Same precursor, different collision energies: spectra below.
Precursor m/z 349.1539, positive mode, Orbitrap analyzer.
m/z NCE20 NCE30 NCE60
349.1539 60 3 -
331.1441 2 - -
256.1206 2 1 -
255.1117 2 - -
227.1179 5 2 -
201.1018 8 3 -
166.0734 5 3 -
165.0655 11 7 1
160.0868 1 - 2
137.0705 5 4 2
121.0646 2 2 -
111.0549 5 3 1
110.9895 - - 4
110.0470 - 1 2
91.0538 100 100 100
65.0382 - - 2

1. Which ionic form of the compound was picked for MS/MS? [M+H]+
2. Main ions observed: 165.0655 C8H9N2O2+, 91.0538 C7H7+
3. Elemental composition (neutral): C21H20N2O3
4. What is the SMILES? CC(Oc1ccccc1)C(=O)Nc1ncccc1OCc1ccccc1
